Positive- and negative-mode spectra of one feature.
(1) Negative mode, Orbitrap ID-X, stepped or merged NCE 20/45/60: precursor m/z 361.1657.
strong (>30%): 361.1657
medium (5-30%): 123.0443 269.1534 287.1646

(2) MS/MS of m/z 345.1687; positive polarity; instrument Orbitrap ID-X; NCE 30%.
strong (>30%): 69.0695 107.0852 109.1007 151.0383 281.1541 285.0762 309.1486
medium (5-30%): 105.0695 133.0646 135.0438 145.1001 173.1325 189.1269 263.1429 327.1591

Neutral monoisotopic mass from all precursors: 362.1730 from 361.1657 as [M-H]-, 362.1720 from 345.1687 as [M+H-H2O]+.
{"formula": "C20H26O6", "fragments": "from the [M+H-H2O]+ precursor, 309.1486 C20H21O3+; 281.1541 C19H21O2+; 109.1007 C8H13+; 107.0852 C8H11+; 69.0695 C5H9+", "class": "Lipids and lipid-like molecules / Prenol lipids", "name": "Enmein, 13-deoxy-19-hydroxy-, (19R)-", "smiles": "C1(=O)C(=C)C2CCC3C1(C(=O)OC1CCC(C)(C)C4C(O)OCC143)C2O"}
